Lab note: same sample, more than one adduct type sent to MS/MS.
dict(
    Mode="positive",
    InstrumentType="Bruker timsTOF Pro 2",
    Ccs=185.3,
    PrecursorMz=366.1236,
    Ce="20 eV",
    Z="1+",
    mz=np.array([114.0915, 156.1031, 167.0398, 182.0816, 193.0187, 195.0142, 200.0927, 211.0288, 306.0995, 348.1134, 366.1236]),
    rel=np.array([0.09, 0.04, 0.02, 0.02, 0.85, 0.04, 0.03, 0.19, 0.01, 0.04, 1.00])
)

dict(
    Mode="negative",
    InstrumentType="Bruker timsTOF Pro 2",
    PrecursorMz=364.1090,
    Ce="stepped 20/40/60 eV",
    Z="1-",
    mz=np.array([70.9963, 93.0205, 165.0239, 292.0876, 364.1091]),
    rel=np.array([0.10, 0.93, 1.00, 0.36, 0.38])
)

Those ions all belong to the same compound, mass 365.1163 from 366.1236 as [M+H]+; 365.1163 from 364.1090 as [M-H]-.
{"formula": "C15H19N5O4S", "fragments": "from the [M+H]+ precursor, 348.1134 C15H18N5O3S+; 193.0187 C7H5N4OS+; 156.1031 C8H14NO2+; 114.0915 C6H12NO+", "smiles": "C(CC(=O)O)N(CC1CCCO1)C(=O)c1sc(-c2nnc[nH]2)nc1C"}
